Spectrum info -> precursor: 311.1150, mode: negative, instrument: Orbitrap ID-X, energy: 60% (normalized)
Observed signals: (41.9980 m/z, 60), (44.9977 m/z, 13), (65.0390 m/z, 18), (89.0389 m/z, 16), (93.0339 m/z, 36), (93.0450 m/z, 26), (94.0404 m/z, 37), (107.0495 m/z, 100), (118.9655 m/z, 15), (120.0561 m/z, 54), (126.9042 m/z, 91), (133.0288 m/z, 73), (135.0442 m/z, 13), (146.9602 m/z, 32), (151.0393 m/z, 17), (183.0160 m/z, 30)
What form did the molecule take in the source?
[M-H]-
Monoisotopic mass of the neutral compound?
312.1222
Which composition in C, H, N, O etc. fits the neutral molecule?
C16H16N4O3
Major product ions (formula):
120.0561 C6H6N3-, 107.0495 C7H7O-, 41.9980 CNO-
What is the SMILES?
O=C(Cc1ccc2c(c1)OCO2)N1CC(Nc2ccncn2)C1
What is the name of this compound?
2-(2H-1,3-benzodioxol-5-yl)-1-{3-[(pyrimidin-4-yl)amino]azetidin-1-yl}ethan-1-one
